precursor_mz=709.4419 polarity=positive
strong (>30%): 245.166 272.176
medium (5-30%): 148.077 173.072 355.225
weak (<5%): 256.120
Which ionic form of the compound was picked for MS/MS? [2M+H]+. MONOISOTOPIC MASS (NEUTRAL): 354.2168. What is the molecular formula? C19H26N6O. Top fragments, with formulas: 355.225 C19H27N6O+; 256.120 C13H14N5O+; 245.166 C15H21N2O+; 173.072 C10H9N2O+; 148.077 C9H10NO+. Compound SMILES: Cc1cc(C(=O)N2CCCC(C)C2)ccc1NCc1nnnn1C1CC1. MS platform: Bruker timsTOF Pro 2. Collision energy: 60 eV. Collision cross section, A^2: 261.6.
